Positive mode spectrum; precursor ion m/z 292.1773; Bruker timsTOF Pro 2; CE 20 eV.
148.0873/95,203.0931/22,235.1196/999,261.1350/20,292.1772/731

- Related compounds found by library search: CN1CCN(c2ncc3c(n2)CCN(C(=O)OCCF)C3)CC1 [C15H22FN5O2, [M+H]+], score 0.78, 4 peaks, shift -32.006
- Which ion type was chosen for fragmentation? [M+H]+
- Determine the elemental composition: C14H21N5O2
- Unsaturation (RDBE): 7
- 2D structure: COC(=O)N1CCc2nc(N3CCN(C)CC3)ncc2C1
